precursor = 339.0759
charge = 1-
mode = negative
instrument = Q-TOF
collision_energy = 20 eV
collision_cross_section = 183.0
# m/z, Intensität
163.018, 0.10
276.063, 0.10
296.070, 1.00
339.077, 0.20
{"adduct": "[M-H]-", "neutral_mass": "340.0835", "formula": "C16H12F4N2O2", "rdbe": "10", "smiles": "FC(F)(F)c1cc(C(=O)NC(C(N)=O)c2ccccc2)ccc1F"}
